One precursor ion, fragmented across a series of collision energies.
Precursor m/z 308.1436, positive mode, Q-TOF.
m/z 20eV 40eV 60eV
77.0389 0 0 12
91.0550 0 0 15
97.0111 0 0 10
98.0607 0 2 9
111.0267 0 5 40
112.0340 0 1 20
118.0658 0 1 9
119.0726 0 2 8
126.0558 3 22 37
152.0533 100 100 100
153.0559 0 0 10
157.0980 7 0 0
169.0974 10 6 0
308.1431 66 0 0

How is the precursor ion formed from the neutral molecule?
[M+H]+
Fragment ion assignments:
169.0974 C8H13N2O2+; 152.0533 C8H10NS+; 126.0558 C6H8NO2+
Anyone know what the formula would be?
C15H21N3O2S
What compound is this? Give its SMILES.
CN(CCN1C(=O)CCC1=O)Cc1nc2c(s1)CCCC2
